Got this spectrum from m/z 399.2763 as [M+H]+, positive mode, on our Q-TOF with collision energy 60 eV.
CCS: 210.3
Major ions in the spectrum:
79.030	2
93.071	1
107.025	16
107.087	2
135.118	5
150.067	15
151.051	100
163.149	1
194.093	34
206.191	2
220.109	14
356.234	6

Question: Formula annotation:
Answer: C23H34N4O2
Question: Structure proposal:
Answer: O=C(c1cn2c(n1)COCC2)N1CCN(CCC23CC4CC(CC(C4)C2)C3)CC1
